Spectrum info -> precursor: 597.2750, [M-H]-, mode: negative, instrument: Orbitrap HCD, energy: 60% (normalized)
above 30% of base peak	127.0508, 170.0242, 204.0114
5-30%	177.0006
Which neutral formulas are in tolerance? C31H42N4O6S (-0.4 ppm), C20H39FN10O10 (-2.0 ppm), C25H48Cl2N6O4S (-2.0 ppm); 259 CHNOPSFCl formulas within 5 ppm
Which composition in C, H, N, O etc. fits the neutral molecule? C31H42N4O6S
Key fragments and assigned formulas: 127.0508 C5H7N2O2-
Total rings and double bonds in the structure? 13
Which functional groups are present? amide; ketone; phenol; carbamate; benzene ring; pyrrolidine; thiazole
Suggested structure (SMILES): CC(C(=O)NC(C(=O)N1CCCC1c1nc(C(=O)c2cccc(O)c2)cs1)C1CCCCC1)N(C)C(=O)OC(C)(C)C
Chemical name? cIAP1 ligand 1
